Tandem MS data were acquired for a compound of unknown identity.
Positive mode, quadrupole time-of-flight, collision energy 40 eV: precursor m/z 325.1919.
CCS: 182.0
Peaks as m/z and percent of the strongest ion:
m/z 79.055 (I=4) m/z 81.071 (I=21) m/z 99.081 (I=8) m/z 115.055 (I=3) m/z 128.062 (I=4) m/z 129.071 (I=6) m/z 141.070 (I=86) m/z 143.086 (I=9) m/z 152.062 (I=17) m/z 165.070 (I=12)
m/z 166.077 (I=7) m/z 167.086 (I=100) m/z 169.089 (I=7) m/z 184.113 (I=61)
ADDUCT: [M+H]+
PRECURSOR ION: C20H25N2O2+
FORMULA: C20H24N2O2
SMILES: O=C(NC1CCCOCC1)NC1CC1c1ccc2ccccc2c1
